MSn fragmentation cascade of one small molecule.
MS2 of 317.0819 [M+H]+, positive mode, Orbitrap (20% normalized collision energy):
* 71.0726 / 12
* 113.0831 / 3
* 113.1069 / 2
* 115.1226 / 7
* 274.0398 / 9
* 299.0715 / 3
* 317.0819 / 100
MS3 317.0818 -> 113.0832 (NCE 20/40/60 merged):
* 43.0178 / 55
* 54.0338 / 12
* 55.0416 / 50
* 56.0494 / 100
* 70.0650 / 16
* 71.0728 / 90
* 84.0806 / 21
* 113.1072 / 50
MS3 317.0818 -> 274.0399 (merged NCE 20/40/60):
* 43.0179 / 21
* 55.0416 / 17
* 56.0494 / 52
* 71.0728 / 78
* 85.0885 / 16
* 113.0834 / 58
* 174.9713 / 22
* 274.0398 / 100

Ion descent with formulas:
C14H19Cl2N2O2+ -(C8H8Cl2NO)-> C6H11NO+
C14H19Cl2N2O2+ -(C2H5N)-> C12H14Cl2NO2+
FORMULA	C14H18Cl2N2O2
SMILES	CCN1CCN(C(=O)COc2ccc(Cl)cc2Cl)CC1
